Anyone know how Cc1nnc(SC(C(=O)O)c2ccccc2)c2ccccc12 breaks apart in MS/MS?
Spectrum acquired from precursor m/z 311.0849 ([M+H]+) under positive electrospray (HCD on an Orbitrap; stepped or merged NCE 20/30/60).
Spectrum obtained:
{311.085[0.583] "C17H15N2O2S+" | 293.075[0.104] "C17H13N2OS+" | 177.048[1.000] "C9H9N2S+" | 176.040[0.164] "C9H8N2S+" | 175.032[0.103] "C9H7N2S+" | 135.044[0.290] "C8H7O2+" | 107.049[0.122] "C7H7O+" | 79.054[0.292] "C6H7+"}
